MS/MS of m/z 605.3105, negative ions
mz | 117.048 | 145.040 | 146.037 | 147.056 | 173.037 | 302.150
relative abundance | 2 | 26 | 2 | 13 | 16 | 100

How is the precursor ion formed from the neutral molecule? [2M-H]-
Suggest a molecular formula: C16H21N3O3
Inferred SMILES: O=C(Cn1c(=O)[nH]c2ccccc21)NC1CCC(CO)CC1
Instrument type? Bruker timsTOF Pro 2
CE: 60 eV
Collision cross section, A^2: 285.7
